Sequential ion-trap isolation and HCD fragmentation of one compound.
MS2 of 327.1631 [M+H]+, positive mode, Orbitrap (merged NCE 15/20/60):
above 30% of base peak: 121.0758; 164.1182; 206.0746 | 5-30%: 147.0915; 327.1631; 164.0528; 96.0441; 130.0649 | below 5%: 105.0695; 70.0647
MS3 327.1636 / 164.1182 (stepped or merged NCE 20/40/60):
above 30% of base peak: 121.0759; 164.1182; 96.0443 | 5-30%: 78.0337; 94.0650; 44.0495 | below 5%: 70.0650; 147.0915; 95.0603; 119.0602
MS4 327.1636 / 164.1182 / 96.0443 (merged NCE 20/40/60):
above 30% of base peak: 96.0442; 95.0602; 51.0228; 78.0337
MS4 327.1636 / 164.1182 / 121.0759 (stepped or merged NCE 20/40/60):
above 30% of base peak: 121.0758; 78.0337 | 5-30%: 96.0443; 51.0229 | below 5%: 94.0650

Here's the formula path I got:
C18H23N4S+, minus C9H9NS gives C9H14N3+, minus C2H5N gives C7H9N2+
Write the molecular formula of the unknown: C18H22N4S. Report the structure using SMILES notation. Cc1ccc(NC(=S)N2CCN(c3ccccn3)CC2)c(C)c1. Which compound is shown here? N-(2,4-dimethylphenyl)-4-pyridin-2-ylpiperazine-1-carbothioamide.
